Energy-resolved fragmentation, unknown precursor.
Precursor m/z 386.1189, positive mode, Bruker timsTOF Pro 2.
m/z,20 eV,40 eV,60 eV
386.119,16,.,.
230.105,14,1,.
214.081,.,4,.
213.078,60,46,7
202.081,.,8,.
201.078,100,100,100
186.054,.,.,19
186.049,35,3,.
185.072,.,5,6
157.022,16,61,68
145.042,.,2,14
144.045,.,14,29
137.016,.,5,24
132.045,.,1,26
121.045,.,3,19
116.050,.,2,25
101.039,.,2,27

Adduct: [M+H]+
Fragments: 213.078 C11H9N4O+, 201.078 C10H9N4O+, 186.049 C9H10ClFN+, 157.022 C8H7ClF+, 121.045 C8H6F+, 101.039 C8H5+
Formula: C19H17ClFN5O
Smiles: CC(NCc1nnc2n(C)c(=O)c3ccccc3n12)c1c(F)cccc1Cl
